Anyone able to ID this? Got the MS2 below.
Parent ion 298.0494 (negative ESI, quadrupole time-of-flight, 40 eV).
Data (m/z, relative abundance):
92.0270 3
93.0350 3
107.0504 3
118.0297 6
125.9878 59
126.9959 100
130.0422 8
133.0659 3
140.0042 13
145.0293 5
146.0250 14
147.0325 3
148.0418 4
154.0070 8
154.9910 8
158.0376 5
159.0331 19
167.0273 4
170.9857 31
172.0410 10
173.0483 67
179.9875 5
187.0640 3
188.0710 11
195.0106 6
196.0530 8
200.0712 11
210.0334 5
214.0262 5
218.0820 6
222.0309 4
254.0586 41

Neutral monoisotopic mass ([M-H]-): 298.0494 + 1.0073 = 299.0567 Da
Accurate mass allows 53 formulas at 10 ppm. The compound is C13H14ClNO5 (+2.1 ppm, 7 rings plus double bonds).
Major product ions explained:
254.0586 C12H13ClNO3-, loss of carbon dioxide (CO2)
173.0483 C10H7NO2-, loss of C3H6ClO3
159.0331 C9H5NO2-, loss of C4H8ClO3
126.9959 C6H4ClO-, loss of C7H9NO4
125.9878 C6H3ClO-, loss of C7H10NO4
Fragment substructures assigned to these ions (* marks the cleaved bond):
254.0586 *CC1CN(C(=O)c2cc(O)ccc2Cl)CCO1
126.9959 *c1cc(O)ccc1Cl
125.9878 *c1cc(O)ccc1Cl
The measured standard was 2-[4-(2-chloro-5-hydroxybenzoyl)morpholin-2-yl]acetic acid (C13H14ClNO5), SMILES C1C(CC(=O)O)OCCN1C(=O)c1cc(O)ccc1Cl.
